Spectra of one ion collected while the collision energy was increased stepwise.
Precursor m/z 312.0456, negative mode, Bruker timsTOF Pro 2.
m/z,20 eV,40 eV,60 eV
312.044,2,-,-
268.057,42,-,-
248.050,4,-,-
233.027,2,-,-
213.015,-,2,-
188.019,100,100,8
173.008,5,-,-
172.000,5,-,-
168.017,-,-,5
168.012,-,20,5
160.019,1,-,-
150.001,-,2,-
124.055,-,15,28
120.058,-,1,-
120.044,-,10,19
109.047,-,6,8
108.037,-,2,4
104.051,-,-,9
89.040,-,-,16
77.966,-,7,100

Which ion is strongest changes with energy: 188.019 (C7H7FNO2S-) at the low end, 77.966 (NO2S-) at the high end.
Which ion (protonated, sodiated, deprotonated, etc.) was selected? [M-H]-. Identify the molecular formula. C12H12FN3O4S. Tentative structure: C(=O)(O)c1cc(NS(=O)(=O)c2cccc(C)c2F)nn1C.
